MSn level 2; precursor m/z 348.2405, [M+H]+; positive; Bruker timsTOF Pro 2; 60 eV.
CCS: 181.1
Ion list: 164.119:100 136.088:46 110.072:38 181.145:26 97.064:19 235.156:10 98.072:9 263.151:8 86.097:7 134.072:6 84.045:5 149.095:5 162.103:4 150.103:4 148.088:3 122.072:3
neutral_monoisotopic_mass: 347.2321. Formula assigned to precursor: C18H30N5O2+. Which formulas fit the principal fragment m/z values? 263.151 C13H19N4O2+, 235.156 C12H19N4O+, 181.145 C9H17N4+, 164.119 C9H14N3+, 136.088 C7H10N3+, 110.072 C5H8N3+, 98.072 C4H8N3+, 97.064 C6H9O+. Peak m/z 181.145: C9H17N4+. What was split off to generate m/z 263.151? C5H11N. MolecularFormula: C18H29N5O2. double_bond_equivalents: 7. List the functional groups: amide; lactam; piperidine. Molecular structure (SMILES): CC(C)CN1CC(C(=O)N2CCC(Cc3nncn3C)CC2)CC1=O.
